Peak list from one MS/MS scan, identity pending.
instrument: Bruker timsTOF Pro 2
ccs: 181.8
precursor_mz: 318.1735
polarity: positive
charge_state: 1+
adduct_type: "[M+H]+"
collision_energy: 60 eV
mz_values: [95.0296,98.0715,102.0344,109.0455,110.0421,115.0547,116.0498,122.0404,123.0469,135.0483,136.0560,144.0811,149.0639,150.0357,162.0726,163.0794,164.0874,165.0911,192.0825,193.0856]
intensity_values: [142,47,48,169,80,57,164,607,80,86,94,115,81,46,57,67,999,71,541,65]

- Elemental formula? C16H20FN5O
- Structure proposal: c1(C(=O)NCc2nnc(C)n2C)ccc(N2CCCC2)c(F)c1
- Annotated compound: N-[(4,5-dimethyl-4H-1,2,4-triazol-3-yl)methyl]-3-fluoro-4-(pyrrolidin-1-yl)benzamide
